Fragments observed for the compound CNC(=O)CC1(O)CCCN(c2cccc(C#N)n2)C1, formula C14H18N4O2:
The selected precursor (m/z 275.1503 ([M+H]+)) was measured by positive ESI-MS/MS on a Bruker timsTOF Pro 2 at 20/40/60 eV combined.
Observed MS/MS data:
77.0393 80
79.0549 74
103.0295 213
126.0916 100
132.0560 215
138.0917 154
170.0720 68
182.0718 80
198.1030 999
226.0978 155
257.1402 726
275.1508 90
